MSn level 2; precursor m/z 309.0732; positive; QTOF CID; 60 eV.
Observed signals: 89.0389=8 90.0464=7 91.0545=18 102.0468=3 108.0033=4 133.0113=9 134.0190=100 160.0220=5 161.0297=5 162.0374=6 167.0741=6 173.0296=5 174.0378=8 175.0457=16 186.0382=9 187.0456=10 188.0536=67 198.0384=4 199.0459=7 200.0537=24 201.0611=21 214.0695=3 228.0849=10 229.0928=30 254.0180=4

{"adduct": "[M+H]+", "formula": "C14H16N2O2S2", "smiles": "NS(=O)(=O)c1ccc(-c2csc(C3CCCC3)n2)cc1"}
